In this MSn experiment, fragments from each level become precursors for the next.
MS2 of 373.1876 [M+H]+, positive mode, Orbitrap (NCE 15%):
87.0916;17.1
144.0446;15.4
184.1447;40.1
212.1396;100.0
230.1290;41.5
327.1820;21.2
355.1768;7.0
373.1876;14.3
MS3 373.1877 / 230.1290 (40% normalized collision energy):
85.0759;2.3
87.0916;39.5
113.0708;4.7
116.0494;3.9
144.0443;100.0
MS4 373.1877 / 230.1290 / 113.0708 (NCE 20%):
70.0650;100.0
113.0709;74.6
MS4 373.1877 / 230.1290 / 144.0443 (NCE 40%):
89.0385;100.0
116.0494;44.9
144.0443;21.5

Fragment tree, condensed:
C19H25N4O4+, minus C6H9NO3 gives C13H16N3O+, minus C8H7N gives C5H9N2O+
C19H25N4O4+, minus C6H9NO3 gives C13H16N3O+, minus C4H10N2 gives C9H6NO+
1. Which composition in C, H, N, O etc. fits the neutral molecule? C19H24N4O4
2. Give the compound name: N-{[4-(1H-indol-2-ylcarbonyl)piperazin-1-yl]carbonyl}-L-valine
3. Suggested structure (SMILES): O=C(O)C(NC(=O)N1CCN(C(=O)c2cc3ccccc3[nH]2)CC1)C(C)C
